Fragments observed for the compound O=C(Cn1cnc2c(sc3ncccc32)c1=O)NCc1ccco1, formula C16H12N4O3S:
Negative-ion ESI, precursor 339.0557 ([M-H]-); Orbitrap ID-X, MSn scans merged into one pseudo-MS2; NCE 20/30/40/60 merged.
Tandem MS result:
339.0552 (44, C16H11N4O3S-), 234.0335 (82), 216.0232 (999, C10H6N3OS-), 206.0392 (30), 202.0080 (315, C9H4N3OS-), 188.0287 (96, C9H6N3S-), 173.0178 (203), 161.0178 (35), 159.0022 (126), 149.0178 (46), 148.0100 (44), 135.0022 (23), 134.0070 (273), 81.9757 (81), 41.9983 (328, CNO-)
